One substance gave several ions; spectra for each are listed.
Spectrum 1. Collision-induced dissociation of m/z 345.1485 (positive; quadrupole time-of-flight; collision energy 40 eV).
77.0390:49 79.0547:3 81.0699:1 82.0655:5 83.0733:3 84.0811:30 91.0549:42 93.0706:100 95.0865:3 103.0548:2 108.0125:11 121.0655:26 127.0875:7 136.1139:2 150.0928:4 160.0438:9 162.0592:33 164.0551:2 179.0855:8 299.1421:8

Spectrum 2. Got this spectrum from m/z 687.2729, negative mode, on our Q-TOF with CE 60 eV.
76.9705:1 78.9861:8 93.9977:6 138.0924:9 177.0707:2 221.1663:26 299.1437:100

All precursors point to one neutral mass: 344.1412 from 345.1485 as [M+H]+; 344.1401 from 687.2729 as [2M-H]-.
Q: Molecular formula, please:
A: C15H24N2O5S
Q: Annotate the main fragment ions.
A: from the [2M-H]- precursor, 299.1437 C14H23N2O3S-; 221.1663 C13H21N2O-; 138.0924 C8H12NO-; 93.9977 CH4NO2S-; 78.9861 CH3O2S-
Q: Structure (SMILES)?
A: CS(=O)(=O)N1CCC(CNC(=O)C2(C(=O)O)CC3(CCC3)C2)C1
